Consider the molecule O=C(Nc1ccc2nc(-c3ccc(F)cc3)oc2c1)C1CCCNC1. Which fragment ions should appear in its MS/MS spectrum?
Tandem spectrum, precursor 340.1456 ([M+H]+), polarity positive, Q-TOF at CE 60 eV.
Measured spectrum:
strong (>30%): 80.0506 84.0820 [C5H10N+] 227.0621 [C13H8FN2O+] 229.0778 [C13H10FN2O+]
medium (5-30%): 108.0444 [C6H6NO+] 122.0406 173.1084 184.0553 [C12H7FN+] 199.0668 [C12H8FN2+] 201.0827 [C12H10FN2+]
weak (<5%): 78.0343 [C5H4N+] 82.0665 [C5H8N+] 92.0502 118.0666 123.0245 132.0683 [C8H8N2+] 157.0768 172.1009 201.1015 [C12H13N2O+] 241.0788 [C14H10FN2O+]
Collision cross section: 191.8
